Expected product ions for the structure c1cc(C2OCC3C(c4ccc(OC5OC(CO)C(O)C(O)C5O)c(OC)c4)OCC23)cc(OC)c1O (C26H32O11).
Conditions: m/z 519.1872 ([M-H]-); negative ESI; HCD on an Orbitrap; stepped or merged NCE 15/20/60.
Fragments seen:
1) 121.0296=0.03
2) 122.0374=0.05
3) 136.0165=0.70
4) 151.0401=0.79
5) 161.0450=0.07
6) 357.1320=1.00
